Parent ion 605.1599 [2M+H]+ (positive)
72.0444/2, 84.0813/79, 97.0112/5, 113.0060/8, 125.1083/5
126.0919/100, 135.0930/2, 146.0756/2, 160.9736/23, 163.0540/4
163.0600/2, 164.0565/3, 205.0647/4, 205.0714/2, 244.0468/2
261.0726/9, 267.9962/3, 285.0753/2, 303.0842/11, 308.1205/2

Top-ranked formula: C12H18N2O3S2. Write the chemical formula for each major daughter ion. 261.0726 C10H17N2O2S2+; 160.9736 C5H5O2S2+; 126.0919 C7H12NO+; 125.1083 C7H13N2+; 97.0112 C5H5S+; 84.0813 C5H10N+. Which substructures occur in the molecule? amide, sulfonamide, piperidine, thiophene. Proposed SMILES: CC(=O)N1CCC(NS(=O)(=O)c2ccc(C)s2)CC1. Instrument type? Bruker timsTOF Pro 2. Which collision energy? 60 eV. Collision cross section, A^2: 223.0.
